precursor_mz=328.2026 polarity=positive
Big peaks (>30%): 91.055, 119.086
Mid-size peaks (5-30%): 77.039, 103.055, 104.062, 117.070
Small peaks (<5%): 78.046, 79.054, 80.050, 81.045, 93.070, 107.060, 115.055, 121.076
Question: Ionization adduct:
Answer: [M+H]+
Question: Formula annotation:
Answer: C19H25N3O2
Question: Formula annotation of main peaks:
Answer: 119.086 C9H11+, 117.070 C9H9+, 91.055 C7H7+
Question: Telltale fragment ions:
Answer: 91.055 = benzyl/tropylium, 77.039 = phenyl
Question: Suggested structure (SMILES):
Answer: Cc1cccc(CN(C)C(=O)C2CCCOC2c2cn[nH]c2)c1C
Question: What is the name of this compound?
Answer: (2R,3R)-N-[(2,3-dimethylphenyl)methyl]-N-methyl-2-(1H-pyrazol-4-yl)oxane-3-carboxamide
Question: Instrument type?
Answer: Bruker timsTOF Pro 2
Question: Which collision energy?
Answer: 60 eV
Question: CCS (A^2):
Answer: 177.0
